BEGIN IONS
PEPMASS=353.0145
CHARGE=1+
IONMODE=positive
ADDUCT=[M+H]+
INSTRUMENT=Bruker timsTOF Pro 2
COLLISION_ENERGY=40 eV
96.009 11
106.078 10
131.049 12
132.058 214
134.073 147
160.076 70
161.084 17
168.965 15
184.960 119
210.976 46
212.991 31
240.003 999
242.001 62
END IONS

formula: C14H13BrN2O4
smiles: O=C(O)c1coc(CN2CCOc3ccc(Br)cc3C2)n1
